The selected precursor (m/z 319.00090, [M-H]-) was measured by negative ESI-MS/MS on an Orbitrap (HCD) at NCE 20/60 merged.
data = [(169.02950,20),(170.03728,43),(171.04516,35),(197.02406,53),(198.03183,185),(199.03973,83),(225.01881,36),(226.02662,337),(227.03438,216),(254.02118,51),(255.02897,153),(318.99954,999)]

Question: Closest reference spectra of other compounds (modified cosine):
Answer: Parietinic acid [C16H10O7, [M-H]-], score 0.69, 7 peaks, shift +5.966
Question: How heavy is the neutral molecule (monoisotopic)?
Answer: 320.0088
Question: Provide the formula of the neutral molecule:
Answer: C15H9ClO6
Question: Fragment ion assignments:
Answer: 255.02897 C14H7O5-; 254.02118 C14H6O5-; 227.03438 C13H7O4-; 226.02662 C13H6O4-; 225.01881 C13H5O4-
Question: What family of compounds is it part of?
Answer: Anthracenes / Anthraquinones
Question: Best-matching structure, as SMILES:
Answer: O=C1c2cc(CO)cc(O)c2C(=O)c2c1cc(O)c(Cl)c2O
